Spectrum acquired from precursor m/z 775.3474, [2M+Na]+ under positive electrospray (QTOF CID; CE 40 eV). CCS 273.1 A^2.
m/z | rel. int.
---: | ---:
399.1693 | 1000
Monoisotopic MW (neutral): 376.1787
Neutral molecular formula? C23H24N2O3
